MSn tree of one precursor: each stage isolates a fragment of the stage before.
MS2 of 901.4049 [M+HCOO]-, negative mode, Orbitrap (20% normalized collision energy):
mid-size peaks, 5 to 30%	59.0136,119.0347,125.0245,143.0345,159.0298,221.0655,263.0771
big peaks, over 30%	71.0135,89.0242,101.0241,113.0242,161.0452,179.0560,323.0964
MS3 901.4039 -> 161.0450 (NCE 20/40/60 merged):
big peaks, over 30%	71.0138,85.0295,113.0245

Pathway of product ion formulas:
C43H65O20- -(C37H56O15)-> C6H9O5-
formula	C42H64O18
class	Carbohydrates and carbohydrate conjugates
np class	Terpenoids / Steroids
smiles	C=C1C(C2=CC(=O)OC2)CCC2(O)C1CC1C2CCC2CC(OC3OC(C)C(OC4OC(COC5OC(CO)C(O)C(O)C5O)C(O)C(O)C4O)C(OC)C3O)CCC21C
